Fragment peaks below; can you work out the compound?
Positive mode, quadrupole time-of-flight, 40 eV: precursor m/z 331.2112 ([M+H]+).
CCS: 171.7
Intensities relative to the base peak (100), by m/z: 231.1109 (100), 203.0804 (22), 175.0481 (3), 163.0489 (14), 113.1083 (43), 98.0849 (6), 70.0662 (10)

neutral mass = 330.2031
fragments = 231.1109 C11H14F3N2+, 203.0804 C9H10F3N2+, 113.1083 C6H13N2+
formula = C16H25F3N4
rdbe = 5
groups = tertiary amine; pyridine; piperazine; trifluoromethyl
smiles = CN1CCN(CCC(C)(C)Nc2ccc(C(F)(F)F)cn2)CC1
